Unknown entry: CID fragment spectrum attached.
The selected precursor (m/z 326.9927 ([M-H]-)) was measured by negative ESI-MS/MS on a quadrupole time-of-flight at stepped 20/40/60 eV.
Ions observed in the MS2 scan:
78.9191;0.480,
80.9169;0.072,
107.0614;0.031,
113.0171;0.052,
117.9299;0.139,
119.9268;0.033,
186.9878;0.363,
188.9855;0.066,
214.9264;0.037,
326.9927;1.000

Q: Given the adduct [M-H]-, what is the neutral mass? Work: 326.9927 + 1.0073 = 328.0000 Da.
Elemental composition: C11H13BrN4OS, +1.9 ppm, RDBE 7.
Annotated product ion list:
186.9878 C6H8BrN2-, loss of C5H4N2OS
113.0171 C4H5N2S-, loss of C7H7BrN2O
107.0614 C6H7N2-, loss of C5H5BrN2OS
78.9191 Br-, loss of C11H12N4OS; bromide
We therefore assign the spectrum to Cc1csc(NC(=O)c2[nH]nc(C(C)C)c2Br)n1, a compound of formula C11H13BrN4OS.
